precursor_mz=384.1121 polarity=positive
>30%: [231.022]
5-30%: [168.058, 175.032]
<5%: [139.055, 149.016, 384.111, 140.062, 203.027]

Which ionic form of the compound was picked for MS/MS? [M+H]+. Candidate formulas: C11H11F6N9 (+1.7 ppm), C20H18ClN3O3 (+3.0 ppm), C15H19Cl2N7O (+5.2 ppm), C9H24Cl2FN7O2S (-6.5 ppm); 139 CHNOPSFCl formulas within 10 ppm. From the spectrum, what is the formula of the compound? C20H18ClN3O3. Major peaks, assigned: 175.032 C11H8Cl+; 139.055 C11H7+. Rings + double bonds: 13. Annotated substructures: amide; benzene ring; piperidine; aryl chloride. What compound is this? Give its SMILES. c1(C(=O)N2CCCCC2c2ncon2)ccc(Oc2cccc(Cl)c2)cc1. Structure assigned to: 1-[4-(3-chlorophenoxy)benzoyl]-2-(1,2,4-oxadiazol-3-yl)piperidine. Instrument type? Bruker timsTOF Pro 2. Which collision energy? 20/40/60 eV combined. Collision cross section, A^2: 194.2.
